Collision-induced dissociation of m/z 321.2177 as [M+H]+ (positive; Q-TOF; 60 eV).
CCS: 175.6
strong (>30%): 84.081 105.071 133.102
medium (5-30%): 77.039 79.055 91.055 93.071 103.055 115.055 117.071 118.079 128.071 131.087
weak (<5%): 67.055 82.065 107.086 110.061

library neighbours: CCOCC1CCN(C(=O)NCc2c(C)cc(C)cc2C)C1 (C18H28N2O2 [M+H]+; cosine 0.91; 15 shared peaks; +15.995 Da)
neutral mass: 320.2100
formula: C18H28N2O3
precursor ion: C18H29N2O3+
fragments: 133.102 C10H13+; 118.079 C9H10+; 117.071 C9H9+; 115.055 C9H7+; 105.071 C8H9+; 91.055 C7H7+; 84.081 C5H10N+; 79.055 C6H7+
smiles: Cc1cc(C)c(CNC(=O)N2CCCC(OCCO)C2)c(C)c1
